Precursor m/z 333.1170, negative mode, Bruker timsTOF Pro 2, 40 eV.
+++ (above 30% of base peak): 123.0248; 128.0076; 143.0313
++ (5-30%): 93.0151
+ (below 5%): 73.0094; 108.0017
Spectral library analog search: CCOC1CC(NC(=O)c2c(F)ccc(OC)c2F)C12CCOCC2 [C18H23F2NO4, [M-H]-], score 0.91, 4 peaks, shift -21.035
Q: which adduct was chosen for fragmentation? [M-H]-
Formula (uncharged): C16H16F2N4O2
Identify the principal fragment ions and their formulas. 143.0313 C7H5F2O-; 123.0248 C7H4FO-; 93.0151 C6H2F-
Assign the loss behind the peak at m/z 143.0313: C9H10N4O
Substructures: amide, methoxy, benzene ring, pyrrolidine, pyrimidine, aryl fluoride
SMILES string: COc1cc(F)c(C(=O)Nc2cncnc2N2CCCC2)c(F)c1
State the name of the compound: 2,6-difluoro-4-methoxy-N-[4-(pyrrolidin-1-yl)pyrimidin-5-yl]benzamide
